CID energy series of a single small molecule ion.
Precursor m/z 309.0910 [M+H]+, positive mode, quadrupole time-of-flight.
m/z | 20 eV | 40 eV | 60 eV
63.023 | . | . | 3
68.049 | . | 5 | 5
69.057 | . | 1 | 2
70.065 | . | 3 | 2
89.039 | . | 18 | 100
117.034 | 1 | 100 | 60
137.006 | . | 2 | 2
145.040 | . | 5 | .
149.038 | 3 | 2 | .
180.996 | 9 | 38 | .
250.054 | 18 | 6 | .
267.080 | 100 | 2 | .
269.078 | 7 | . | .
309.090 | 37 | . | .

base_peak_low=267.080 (C12H15N2O3S+); base_peak_high=89.039 (C7H5+)
{"fragments": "267.080 C12H15N2O3S+, 250.054 C12H12NO3S+, 180.996 C8H5O3S+, 117.034 C8H5O+, 89.039 C7H5+", "formula": "C14H16N2O4S", "name": "N-[1-(1-benzofuran-7-sulfonyl)pyrrolidin-3-yl]acetamide", "smiles": "CC(=O)NC1CCN(S(=O)(=O)c2cccc3ccoc23)C1"}
